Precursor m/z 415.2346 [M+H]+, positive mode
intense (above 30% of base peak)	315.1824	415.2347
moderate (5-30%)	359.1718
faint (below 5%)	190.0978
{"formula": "C22H30N4O4", "fragments": "359.1718 C18H23N4O4+, 315.1824 C17H23N4O2+", "smiles": "Cc1cc(=O)c(-c2noc(C3CCN(C(=O)OC(C)(C)C)C(C)C3)n2)c2n1CCC2", "instrument": "Bruker timsTOF Pro 2", "collision_energy": "20 eV", "ccs": "210.9"}
